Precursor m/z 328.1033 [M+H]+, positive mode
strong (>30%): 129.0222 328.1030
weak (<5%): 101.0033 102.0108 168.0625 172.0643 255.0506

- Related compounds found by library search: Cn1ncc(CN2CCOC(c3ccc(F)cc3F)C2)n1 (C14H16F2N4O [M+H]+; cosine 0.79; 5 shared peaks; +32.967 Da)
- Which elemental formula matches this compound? C15H16ClF2N3O
- SMILES: Cn1cc(Cl)c(CN2CCOC(c3ccc(F)cc3F)C2)n1
- Instrument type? Bruker timsTOF Pro 2
- Which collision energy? stepped 20/40/60 eV
- CCS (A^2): 172.2
